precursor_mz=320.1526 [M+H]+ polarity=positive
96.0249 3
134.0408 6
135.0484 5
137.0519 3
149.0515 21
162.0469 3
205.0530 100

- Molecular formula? C15H18FN5O2
- Identify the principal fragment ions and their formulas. 205.0530 C9H6FN4O+, 162.0469 C8H5FN3+, 96.0249 C5H3FN+
- Neutral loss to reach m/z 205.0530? C6H13NO
- What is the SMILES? CC(C)OC1CN(C(=O)Nc2ccn(-c3ncccc3F)n2)C1
- MS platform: Bruker timsTOF Pro 2
- Which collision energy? 40 eV
- CCS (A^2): 178.0
